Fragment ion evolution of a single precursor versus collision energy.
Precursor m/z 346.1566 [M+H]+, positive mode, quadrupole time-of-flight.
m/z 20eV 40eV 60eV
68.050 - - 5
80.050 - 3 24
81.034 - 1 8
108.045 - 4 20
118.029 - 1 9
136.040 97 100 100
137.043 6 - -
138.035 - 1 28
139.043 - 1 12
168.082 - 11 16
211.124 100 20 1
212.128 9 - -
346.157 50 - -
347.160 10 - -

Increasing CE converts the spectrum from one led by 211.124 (C11H16FN2O+) to one led by 136.040 (C7H6NO2+).
fragments	211.124 C11H16FN2O+; 168.082 C9H11FNO+; 139.043 C7H6FNO+; 138.035 C7H5FNO+; 136.040 C7H6NO2+; 108.045 C6H6NO+; 80.050 C5H6N+
formula	C18H20FN3O3
smiles	COc1cc(F)ccc1N1CCN(C(=O)c2c[nH]c(=O)cc2C)CC1
